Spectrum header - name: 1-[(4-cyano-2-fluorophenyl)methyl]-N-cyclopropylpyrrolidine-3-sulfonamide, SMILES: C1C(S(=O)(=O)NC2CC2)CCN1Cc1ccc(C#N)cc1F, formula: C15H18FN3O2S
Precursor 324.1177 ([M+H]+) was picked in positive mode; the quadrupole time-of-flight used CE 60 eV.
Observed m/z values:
83.029	0.02;
107.029	0.43 <C7H4F+>;
108.025	0.05;
134.041	1.00 <C8H5FN+>
Ion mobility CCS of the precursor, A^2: 175.8
